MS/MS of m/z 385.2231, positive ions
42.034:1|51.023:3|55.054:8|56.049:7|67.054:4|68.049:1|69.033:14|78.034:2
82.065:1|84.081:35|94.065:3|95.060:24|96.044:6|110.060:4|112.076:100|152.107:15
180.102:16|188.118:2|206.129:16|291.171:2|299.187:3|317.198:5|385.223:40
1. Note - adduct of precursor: [M+H]+
2. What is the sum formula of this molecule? C21H28N4O3
3. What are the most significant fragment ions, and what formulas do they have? 112.076 C6H10NO+, 95.060 C5H7N2+, 84.081 C5H10N+
4. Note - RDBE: 10
5. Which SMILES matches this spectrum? O=C(Nc1ccccn1)C1CCN(C(=O)C2CCN(C(=O)C3CC3)CC2)CC1
6. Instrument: Orbitrap ID-X, MSn scans merged into one pseudo-MS2
7. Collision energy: merged NCE 20/30/40/45/60
